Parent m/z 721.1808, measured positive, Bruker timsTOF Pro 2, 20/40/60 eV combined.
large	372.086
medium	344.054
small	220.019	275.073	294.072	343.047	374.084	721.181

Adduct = [2M+Na]+
Neutral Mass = 349.0959
Formula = C15H18F3NO3S
